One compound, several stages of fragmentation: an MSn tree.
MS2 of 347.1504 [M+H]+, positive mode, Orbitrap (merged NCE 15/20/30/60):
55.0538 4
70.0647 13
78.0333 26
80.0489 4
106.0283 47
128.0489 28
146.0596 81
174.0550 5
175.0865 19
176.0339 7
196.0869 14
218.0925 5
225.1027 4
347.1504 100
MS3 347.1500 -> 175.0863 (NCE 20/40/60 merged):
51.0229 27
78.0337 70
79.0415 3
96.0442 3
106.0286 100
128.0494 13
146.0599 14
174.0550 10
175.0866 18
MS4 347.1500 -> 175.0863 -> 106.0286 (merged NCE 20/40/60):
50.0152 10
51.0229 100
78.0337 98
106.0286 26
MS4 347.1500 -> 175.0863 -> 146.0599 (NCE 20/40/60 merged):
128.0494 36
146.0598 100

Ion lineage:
C20H19N4O2+ -(C10H8N2O)-> C10H11N2O+ -(C4H7N)-> C6H4NO+
C20H19N4O2+ -(C10H8N2O)-> C10H11N2O+ -(CH3N)-> C9H8NO+
Q: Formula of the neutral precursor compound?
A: C20H18N4O2
Q: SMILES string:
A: O=C(NC1CCN(C(=O)c2ccncc2)C1)c1ccc2ccccc2n1
